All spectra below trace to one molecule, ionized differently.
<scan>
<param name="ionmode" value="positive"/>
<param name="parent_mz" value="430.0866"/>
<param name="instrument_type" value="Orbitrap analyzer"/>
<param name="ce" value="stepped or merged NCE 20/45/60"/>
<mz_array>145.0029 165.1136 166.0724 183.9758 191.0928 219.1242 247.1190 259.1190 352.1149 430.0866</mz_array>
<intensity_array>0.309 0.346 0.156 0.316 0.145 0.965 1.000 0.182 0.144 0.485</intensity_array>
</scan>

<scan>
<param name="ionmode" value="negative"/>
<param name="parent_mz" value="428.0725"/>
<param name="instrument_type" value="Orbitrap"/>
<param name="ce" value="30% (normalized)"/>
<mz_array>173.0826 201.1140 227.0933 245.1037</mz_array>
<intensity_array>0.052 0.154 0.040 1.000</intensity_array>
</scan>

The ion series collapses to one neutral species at 429.0793 from 430.0866 as [M+H]+; 429.0798 from 428.0725 as [M-H]-.
Formula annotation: C19H20BrN5O2. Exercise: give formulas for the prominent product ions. from the [M-H]- precursor, 245.1037 C12H13N4O2-; 227.0933 C12H11N4O-; 201.1140 C11H13N4-; 173.0826 C9H9N4-. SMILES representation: O=C(Nc1cncnc1N1CCCC1)C1CC(=O)N(c2cccc(Br)c2)C1.
